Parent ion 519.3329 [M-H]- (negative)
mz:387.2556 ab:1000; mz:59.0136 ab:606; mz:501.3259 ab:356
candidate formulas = C30H48O7 (+0.3 ppm), C24H49N4O6P (+2.3 ppm), C29H43F3N4O (+2.5 ppm); 51 CHNOPSFCl formulas within 5 ppm
formula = C30H48O7
fragments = 387.2556 C24H35O4-, 59.0136 C2H3O2-
name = Cucurbitacin IIb
smiles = CC(C)(O)CCC(=O)C(C)(O)C1C(O)CC2(C)C3CC=C4C(CC(O)C(O)C4(C)C)C3(C)C(=O)CC12C
reported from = Hemsleya pengxianensis, Hemsleya macrosperma, Hemsleya graciliflora, Hemsleya dolichocarpa, among others
instrument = Orbitrap ID-X
collision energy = 30% (normalized)
